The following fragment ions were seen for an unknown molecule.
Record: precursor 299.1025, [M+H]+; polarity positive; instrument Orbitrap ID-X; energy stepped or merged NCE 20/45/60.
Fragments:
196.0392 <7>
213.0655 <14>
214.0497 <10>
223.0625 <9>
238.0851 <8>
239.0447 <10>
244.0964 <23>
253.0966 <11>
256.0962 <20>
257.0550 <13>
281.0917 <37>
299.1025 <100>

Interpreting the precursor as [M+H]+ gives M = 299.1025 - 1.0073, i.e. 298.0952 Da.
We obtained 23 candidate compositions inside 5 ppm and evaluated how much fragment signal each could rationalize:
C14H16F2N2OS +0.3 ppm, 70%
C16H14N2O4 -0.4 ppm, 95%
C8H16ClFN6O3 -1.4 ppm, 60%
C8H18N4O6S +1.7 ppm, 84%
C16H14N2O4 was retained as the molecular formula: -0.4 ppm, RDBE 11, best fragment agreement.
Annotated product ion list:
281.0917 C16H13N2O3+, loss of water (H2O)
257.0550 C13H9N2O4+, loss of propene (C3H6)
256.0962 C15H14NO3+, loss of CHNO
253.0966 C15H13N2O2+, loss of formic acid (or H2O + CO) (CH2O2)
239.0447 C13H7N2O3+, loss of C3H8O
238.0851 C15H12NO2+, loss of CH3NO2
223.0625 C14H9NO2+, loss of C2H6NO2
214.0497 C12H8NO3+, loss of C4H7NO
213.0655 C12H9N2O2+, loss of C4H6O2
Which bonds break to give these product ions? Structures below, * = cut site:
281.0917 *C(=O)c1cc2c(=O)c3cc(C(C)C)ccc3oc2nc1N
257.0550 *c1ccc2oc3nc(N)c(C(=O)O)cc3c(=O)c2c1
253.0966 *c1cc2c(=O)c3cc(C(C)C)ccc3oc2nc1N
239.0447 *C(=O)c1cc2c(=O)c3cc(*)ccc3oc2nc1N
Identify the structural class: 1-benzopyrans
The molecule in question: amlexanox (C16H14N2O4), SMILES CC(C)c1ccc2oc3nc(N)c(C(=O)O)cc3c(=O)c2c1.
